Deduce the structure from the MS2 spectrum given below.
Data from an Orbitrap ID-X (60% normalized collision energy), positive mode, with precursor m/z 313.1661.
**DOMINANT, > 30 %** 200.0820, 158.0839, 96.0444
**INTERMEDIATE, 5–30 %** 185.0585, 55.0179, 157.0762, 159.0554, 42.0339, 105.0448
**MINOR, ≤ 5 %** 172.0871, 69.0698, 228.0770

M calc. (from [M+H]+): 313.1661 - 1.0073 = 312.1588 Da
Candidates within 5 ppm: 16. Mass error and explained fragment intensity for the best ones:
C8H22FN8O2P +0.3 ppm, 91%
C17H20N4O2 +0.6 ppm, 100%
C14H21FN4O3 -3.0 ppm, 50%
C12H21ClN8 +3.4 ppm, 67%
Given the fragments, C17H20N4O2 is the most plausible formula (+0.6 ppm; RDBE 10).
Subformula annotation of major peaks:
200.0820 C11H10N3O+, loss of C6H11NO
105.0448 C6H5N2+, loss of C11H16N2O2
96.0444 C5H6NO+, loss of C12H15N3O
55.0179 C3H3O+, loss of C14H18N4O
42.0339 C2H4N+, loss of C15H17N3O2
Substructure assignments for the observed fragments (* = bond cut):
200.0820 *Cc1c(C)nc(-c2cccnc2)[nH]c1=O
96.0444 *C(=O)NC(*)C1CC1
Answer: C17H20N4O2, Cc1nc(-c2cccnc2)[nH]c(=O)c1CC(=O)NC(C)C1CC1
Positional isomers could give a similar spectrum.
